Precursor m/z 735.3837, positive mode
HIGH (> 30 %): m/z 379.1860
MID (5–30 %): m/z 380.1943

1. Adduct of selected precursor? [2M+Na]+
2. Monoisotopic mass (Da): 356.1961
3. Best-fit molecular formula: C18H24N6O2
4. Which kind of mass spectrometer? Bruker timsTOF Pro 2
5. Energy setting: 20/40/60 eV combined
6. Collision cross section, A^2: 254.7
